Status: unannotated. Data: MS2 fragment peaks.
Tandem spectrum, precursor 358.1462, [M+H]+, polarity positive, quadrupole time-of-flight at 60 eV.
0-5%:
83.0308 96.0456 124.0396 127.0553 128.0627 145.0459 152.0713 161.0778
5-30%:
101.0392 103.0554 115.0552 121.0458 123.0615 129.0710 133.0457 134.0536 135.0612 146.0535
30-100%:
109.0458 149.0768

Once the [M+H]+ adduct is accounted for, M = 358.1462 - 1.0073 = 357.1389 Da.
71 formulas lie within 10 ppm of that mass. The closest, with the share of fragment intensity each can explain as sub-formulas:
C17H21F2NO5 +0.4 ppm, 100%
C13H20FN7O2S +1.7 ppm, 98%
C18H17F2N5O -3.3 ppm, 100%
C20H20FNO4 +3.6 ppm, 98%
C18H22F3NOS +4.2 ppm, 98%
No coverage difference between C20H20FNO4 and C17H21F2NO5 was observed; formula = C20H20FNO4 (+3.6 ppm, RDBE 11).
Main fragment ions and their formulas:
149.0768 C10H10F+, loss of C10H11NO4
146.0535 C10H7F+, loss of C10H14NO4
135.0612 C9H8F+, loss of C11H13NO4
134.0536 C9H7F+, loss of C11H14NO4
123.0615 C8H8F+, loss of C12H13NO4
121.0458 C8H6F+, loss of C12H15NO4
109.0458 C7H6F+, loss of C13H15NO4; fluorobenzyl
The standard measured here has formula C20H20FNO4 and structure O=C(Nc1cccc2c1OCCO2)C1(c2cccc(F)c2)CCOCC1.
